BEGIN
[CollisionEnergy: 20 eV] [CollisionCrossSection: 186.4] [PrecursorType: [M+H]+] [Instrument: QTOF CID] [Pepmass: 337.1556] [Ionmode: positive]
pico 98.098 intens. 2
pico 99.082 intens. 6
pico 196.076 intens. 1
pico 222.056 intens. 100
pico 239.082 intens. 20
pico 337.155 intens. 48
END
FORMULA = C20H20N2O3
GROUPS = amide, benzene ring
SMILES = CC1(CNC(=O)c2ccc3nc(-c4ccccc4)oc3c2)CCCO1
NAME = N-[(2-methyloxolan-2-yl)methyl]-2-phenyl-1,3-benzoxazole-6-carboxamide
